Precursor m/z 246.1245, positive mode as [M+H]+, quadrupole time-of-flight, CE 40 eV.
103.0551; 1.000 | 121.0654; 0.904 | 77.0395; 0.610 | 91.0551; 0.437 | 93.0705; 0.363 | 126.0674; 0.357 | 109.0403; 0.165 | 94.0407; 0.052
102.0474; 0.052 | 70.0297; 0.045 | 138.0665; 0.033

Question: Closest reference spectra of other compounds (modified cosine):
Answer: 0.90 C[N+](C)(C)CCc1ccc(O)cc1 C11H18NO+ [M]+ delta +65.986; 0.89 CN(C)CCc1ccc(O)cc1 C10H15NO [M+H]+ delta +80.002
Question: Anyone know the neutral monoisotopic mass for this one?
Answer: 245.1164
Question: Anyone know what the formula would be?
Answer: C13H15N3O2
Question: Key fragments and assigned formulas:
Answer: 121.0654 C8H9O+; 103.0551 C8H7+; 77.0395 C6H5+
Question: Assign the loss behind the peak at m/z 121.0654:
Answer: C5H7N3O
Question: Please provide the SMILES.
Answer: COc1ccnc(NCCc2ccccc2O)n1
